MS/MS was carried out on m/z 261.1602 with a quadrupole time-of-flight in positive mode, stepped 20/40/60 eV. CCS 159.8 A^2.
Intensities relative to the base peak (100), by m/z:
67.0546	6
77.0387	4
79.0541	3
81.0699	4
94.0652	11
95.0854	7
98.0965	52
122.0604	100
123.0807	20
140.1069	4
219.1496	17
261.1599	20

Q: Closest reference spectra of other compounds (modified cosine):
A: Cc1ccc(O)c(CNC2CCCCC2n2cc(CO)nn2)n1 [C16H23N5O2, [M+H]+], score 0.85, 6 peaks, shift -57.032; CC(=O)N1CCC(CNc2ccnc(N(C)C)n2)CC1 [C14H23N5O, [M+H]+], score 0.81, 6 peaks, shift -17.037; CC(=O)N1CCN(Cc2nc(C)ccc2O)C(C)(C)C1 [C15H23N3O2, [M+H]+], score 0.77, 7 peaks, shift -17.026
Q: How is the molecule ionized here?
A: [M+H-NH3]+
Q: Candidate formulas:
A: C15H23N3O2 (+1.6 ppm), C12H24FN3O3 (-2.5 ppm), C13H28NO3P (-4.4 ppm), C14H28ClNO2 (-5.0 ppm), C8H20FN9O (+7.2 ppm); 7 CHNOPSFCl formulas within 10 ppm
Q: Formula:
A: C15H23N3O2
Q: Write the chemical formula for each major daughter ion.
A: 219.1496 C13H19N2O+, 123.0807 C8H11O+, 122.0604 C7H8NO+, 98.0965 C6H12N+, 94.0652 C6H8N+
Q: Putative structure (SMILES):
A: Cc1cc(C)c(C(=O)NC2(CC(N)=O)CCCCC2)[nH]1
